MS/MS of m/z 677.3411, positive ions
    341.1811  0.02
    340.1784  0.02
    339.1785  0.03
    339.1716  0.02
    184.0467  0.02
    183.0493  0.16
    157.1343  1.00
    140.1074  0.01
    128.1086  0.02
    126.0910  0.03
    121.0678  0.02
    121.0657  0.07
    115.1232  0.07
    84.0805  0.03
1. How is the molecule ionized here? [2M+H]+
2. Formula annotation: C17H26N2O3S
3. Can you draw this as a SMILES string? CC(=O)N1CCC(CN(C)C(C)c2ccc(S(C)(=O)=O)cc2)C1
4. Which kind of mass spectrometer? Bruker timsTOF Pro 2
5. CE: 60 eV
6. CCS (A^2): 247.8
